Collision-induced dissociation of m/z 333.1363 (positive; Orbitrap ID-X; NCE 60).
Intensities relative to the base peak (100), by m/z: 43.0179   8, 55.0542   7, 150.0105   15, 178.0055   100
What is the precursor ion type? [M+H]+
Monoisotopic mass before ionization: 332.1292
Calculated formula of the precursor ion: C18H22ClN2O2+
Which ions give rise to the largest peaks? 178.0055 C9H5ClNO+, 150.0105 C8H5ClN+, 55.0542 C4H7+
Can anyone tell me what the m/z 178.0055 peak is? C9H5ClNO+
Interpret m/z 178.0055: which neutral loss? C9H17NO
Molecular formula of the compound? C18H21ClN2O2
What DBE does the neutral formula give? 9
Substructure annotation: amide; benzene ring; piperidine; aryl chloride
State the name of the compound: 1-{[3-(2-chlorophenyl)-5-methyl-4-isoxazolyl]carbonyl}-2,6-dimethylpiperidine
Output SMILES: C(=O)(c1c(-c2ccccc2Cl)noc1C)N1C(C)CCCC1C
